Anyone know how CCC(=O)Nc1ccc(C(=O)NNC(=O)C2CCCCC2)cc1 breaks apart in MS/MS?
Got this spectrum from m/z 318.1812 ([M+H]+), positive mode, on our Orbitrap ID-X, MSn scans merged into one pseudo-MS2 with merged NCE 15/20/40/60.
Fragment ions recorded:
data <- data.frame(MZ = c(57.0335, 65.0385, 83.0851, 92.0494, 94.0649, 110.0600, 120.0442, 121.0282, 150.0911, 176.0705, 208.1080),
  RelativeIntensity = c(70, 375, 21, 419, 23, 36, 1000, 80, 29, 553, 23),
  assignment = c("C3H5O+", "C5H5+", "C6H11+", "C6H6N+", "C6H8N+", "C6H8NO+", "C7H6NO+", NA, "C9H12NO+", "C10H10NO2+", "C10H14N3O2+"))
